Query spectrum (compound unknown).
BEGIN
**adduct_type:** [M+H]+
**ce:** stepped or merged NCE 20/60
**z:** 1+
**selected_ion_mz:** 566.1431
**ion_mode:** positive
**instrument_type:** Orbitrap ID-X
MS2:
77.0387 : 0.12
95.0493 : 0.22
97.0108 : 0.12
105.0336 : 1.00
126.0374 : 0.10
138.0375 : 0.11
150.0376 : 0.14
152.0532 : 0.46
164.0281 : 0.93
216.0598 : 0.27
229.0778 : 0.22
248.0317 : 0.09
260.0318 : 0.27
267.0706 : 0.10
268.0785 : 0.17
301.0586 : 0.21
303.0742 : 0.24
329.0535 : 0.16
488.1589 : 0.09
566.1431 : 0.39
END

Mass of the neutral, [M+H]+ basis: 566.1431 - 1.0073 = 565.1358 Da
Candidates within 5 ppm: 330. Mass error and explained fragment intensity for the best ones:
C25H25F6NO5S +0.1 ppm, 98%
C24H26F2N5O5PS -0.4 ppm, 98%
C29H23N7O2S2 +0.6 ppm, 98%
Fragment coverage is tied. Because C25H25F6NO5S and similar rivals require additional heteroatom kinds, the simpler C29H23N7O2S2 is chosen (+0.6 ppm; RDBE 22).
Annotated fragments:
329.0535 C15H13N4OS2+, loss of C14H11N3O
303.0742 C14H15N4S2+, loss of C15H9N3O2
301.0586 C14H13N4S2+, loss of C15H11N3O2
216.0598 C11H10N3S+, loss of C18H14N4O2S
164.0281 C7H6N3S+, loss of C22H18N4O2S
152.0532 C8H10NS+, loss of C21H14N6O2S
150.0376 C8H8NS+, loss of C21H16N6O2S
105.0336 C7H5O+, loss of C22H19N7OS2; benzoyl
77.0387 C6H5+, loss of C23H19N7O2S2; phenyl
Suggested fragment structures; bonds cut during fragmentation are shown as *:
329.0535 *C(=O)c1csc(C2CCN(c3ncnc4ccsc34)CC2)n1
303.0742 *c1csc(C2CCN(c3ncnc4ccsc34)CC2)n1
301.0586 *c1csc(C2CCN(c3ncnc4ccsc34)CC2)n1
216.0598 *C1CCN(c2ncnc3ccsc23)CC1
The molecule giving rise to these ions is O=C(c1ccccc1)c1ccc2nc(NC(=O)c3csc(C4CCN(c5ncnc6ccsc56)CC4)n3)[nH]c2c1 (C29H23N7O2S2).
